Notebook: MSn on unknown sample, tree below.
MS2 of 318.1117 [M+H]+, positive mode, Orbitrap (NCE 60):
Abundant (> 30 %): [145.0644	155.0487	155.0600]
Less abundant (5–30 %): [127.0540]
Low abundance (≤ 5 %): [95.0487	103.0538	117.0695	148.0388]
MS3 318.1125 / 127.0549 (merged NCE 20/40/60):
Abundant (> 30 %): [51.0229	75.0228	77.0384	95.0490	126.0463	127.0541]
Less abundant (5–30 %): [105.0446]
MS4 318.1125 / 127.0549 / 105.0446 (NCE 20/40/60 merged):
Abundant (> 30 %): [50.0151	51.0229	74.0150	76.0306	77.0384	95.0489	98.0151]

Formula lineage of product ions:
C20H16NO3+, minus C10H9NO3 gives C10H7+
What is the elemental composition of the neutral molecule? C20H15NO3
Tentative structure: c1ccc2c(c1)NC(=O)C2(O)CC(=O)c1ccc2ccccc2c1
Which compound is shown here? 3-hydroxy-3-[2-(2-naphthyl)-2-oxoethyl]-1,3-dihydro-2H-indol-2-one
